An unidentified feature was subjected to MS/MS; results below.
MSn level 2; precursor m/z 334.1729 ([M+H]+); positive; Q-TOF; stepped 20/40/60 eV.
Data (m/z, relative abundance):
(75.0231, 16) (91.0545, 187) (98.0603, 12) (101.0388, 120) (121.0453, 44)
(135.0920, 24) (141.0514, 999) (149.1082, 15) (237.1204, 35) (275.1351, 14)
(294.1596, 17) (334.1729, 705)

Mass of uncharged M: 333.1653
Ion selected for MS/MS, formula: C18H22F2N3O+
Key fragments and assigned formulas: 237.1204 C13H15F2N2+; 141.0514 C8H7F2+; 121.0453 C8H6F+; 101.0388 C8H5+; 91.0545 C7H7+
Label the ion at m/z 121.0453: C8H6F+
The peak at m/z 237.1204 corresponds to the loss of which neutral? C5H7NO
Informative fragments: 91.0545 = benzyl/tropylium
Elemental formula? C18H21F2N3O
Degree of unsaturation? 9
What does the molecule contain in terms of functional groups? lactam; benzene ring; pyrazole
Output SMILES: Cc1nn(Cc2cccc(C(F)F)c2)c(C)c1C1CCCC(=O)N1
